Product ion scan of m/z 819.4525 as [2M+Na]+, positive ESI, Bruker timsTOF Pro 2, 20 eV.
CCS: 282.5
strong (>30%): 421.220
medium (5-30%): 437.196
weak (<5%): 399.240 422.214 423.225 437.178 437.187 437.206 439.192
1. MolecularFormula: C22H30N4O3
2. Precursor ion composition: C44H60N8NaO6+
